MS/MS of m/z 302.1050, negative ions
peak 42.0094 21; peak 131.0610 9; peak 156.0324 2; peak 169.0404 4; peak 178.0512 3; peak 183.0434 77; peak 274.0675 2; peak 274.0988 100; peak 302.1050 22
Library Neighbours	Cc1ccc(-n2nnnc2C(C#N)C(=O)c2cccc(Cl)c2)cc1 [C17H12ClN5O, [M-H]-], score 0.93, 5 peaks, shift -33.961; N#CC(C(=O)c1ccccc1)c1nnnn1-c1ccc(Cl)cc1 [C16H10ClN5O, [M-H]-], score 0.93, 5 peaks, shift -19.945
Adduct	[M-H]-
Candidate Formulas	C17H13N5O (+0.9 ppm), C14H14FN5O2 (-2.9 ppm), C7H19F2N7S2 (+3.7 ppm); 17 CHNOPSFCl formulas within 5 ppm
Formula	C17H13N5O
Precursor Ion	C17H12N5O-
Groups	benzene ring; pyridine
Smiles	Cc1ccc(-n2nnnc2-c2c[nH]c3ccccc3c2=O)cc1
Instrument	Orbitrap ID-X
Collision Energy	NCE 20/30/60 merged
